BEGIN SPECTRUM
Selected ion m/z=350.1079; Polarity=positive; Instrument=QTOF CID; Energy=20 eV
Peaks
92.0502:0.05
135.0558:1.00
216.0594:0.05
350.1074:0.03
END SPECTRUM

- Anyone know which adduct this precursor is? [M+H]+
- Give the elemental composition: C17H17ClFN3O2
- Ion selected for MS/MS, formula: C17H18ClFN3O2+
- Groups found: urea; benzene ring; pyridine; morpholine; aryl fluoride; aryl chloride
- Elucidated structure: O=C(NCc1ccccn1)N1CCOC(c2ccc(F)c(Cl)c2)C1
